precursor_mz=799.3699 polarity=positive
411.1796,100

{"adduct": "[2M+Na]+", "formula": "C23H24N4O2", "precursor_ion": "C46H48N8NaO4+", "fragments": "411.1796 C23H24N4NaO2+", "instrument": "Bruker timsTOF Pro 2", "collision_energy": "20/40/60 eV combined", "ccs": "279.5"}
